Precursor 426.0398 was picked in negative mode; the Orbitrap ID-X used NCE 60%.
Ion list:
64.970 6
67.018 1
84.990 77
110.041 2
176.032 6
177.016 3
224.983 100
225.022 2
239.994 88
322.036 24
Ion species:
[M+Cl]-
Molecular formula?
C16H16F3NO5S
Tentative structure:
O=S(=O)(NCC(O)(c1ccco1)C1CC1)c1ccc(OC(F)(F)F)cc1
